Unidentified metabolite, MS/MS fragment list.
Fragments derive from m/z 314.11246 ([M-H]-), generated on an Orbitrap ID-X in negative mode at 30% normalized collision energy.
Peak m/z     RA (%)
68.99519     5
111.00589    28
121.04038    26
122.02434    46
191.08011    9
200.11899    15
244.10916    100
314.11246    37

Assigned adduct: [M-H]-. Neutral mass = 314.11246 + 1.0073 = 315.1197 Da.
Note: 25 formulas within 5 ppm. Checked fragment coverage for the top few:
C14H16F3N3O2 +0.9 ppm, 100%
C9H14FN9O3 -2.0 ppm, 86%
C10H18N7O3P -3.6 ppm, 82%
m/z 111.00589 is explained by C14H16F3N3O2 as C3H2F3O-; no subformula of C9H14FN9O3 matches it.
Best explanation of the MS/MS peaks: C14H16F3N3O2 (+0.9 ppm, RDBE 7).
Candidate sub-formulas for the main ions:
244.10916 C13H14N3O2-, loss of CHF3
200.11899 C12H14N3-, loss of C2HF3O2
191.08011 C8H10F3N2-, loss of C6H5NO2
121.04038 C6H5N2O-, loss of C8H10F3NO
111.00589 C3H2F3O-, loss of C11H13N3O
68.99519 CF3-, loss of C13H15N3O2
Substructure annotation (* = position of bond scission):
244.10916 *C1(O)CC(CC(C)C)=NN1C(=O)c1ccncc1
191.08011 *N1N=C(CC(C)C)CC1(*)C(F)(F)F
121.04038 *N(*)C(=O)c1ccncc1
111.00589 *CC(*)(O)C(F)(F)F
Match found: C14H16F3N3O2 / CC(C)CC1=NN(C(=O)c2ccncc2)C(O)(C(F)(F)F)C1
